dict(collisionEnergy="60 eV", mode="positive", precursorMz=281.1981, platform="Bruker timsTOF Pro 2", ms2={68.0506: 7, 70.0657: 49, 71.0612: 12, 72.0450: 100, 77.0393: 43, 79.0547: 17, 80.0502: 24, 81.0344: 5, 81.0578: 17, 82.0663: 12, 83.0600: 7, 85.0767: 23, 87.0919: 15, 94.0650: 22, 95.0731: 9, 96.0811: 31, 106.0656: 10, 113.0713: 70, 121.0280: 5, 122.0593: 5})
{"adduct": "[M+H]+", "neutral_mass": "280.1899", "precursor_ion": "C14H25N4O2+", "fragments": "113.0713 C5H9N2O+; 96.0811 C6H10N+; 77.0393 C6H5+; 72.0450 C3H6NO+; 70.0657 C4H8N+", "diagnostic_ions": "70.0657 = pyrrolinium (proline/pyrrolidine immonium)", "formula": "C14H24N4O2", "rdbe": "5", "groups": "amide, secondary amine, urea, piperazine, pyrrolidine", "smiles": "CN(C)C(=O)N1CCN(C(=O)C2CC23CCNC3)CC1"}
